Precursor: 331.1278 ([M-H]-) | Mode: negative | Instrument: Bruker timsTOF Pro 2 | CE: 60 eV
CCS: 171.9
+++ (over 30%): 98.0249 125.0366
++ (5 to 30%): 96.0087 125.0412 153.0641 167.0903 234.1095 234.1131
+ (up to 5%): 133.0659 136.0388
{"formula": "C15H19F3N2O3", "smiles": "O=C1CC(N(C(=O)C2CCCC(C(F)(F)F)C2)C2CC2)C(=O)N1"}
